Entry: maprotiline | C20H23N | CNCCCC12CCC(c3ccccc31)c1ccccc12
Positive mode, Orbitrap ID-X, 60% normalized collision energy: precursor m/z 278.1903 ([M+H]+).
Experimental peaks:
44.0493, 0.06 <C2H6N+>
91.0540, 0.47 <C7H7+>
115.0540, 0.12 <C9H7+>
117.0697, 0.47 <C9H9+>
128.0619, 0.05 <C10H8+>
129.0697, 0.06 <C10H9+>
131.0854, 0.12 <C10H11+>
141.0697, 0.25 <C11H9+>
178.0777, 0.62 <C14H10+>
179.0856, 0.05 <C14H11+>
190.0776, 0.05 <C15H10+>
191.0855, 1.00 <C15H11+>
193.1012, 0.05 <C15H13+>
203.0857, 0.08 <C16H11+>
204.0935, 0.25 <C16H12+>
219.1170, 0.18 <C17H15+>
